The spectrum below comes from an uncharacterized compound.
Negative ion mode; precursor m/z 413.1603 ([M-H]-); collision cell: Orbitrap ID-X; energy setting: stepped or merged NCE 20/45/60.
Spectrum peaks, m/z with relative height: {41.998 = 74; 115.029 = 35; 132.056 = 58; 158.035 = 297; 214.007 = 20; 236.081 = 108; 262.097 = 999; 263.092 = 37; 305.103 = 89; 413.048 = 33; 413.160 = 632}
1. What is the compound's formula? C24H22N4O3
2. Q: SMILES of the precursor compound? CC(NC(=O)OCc1ccccc1)c1ccc(C(=O)Nc2ccnc3[nH]ccc23)cc1
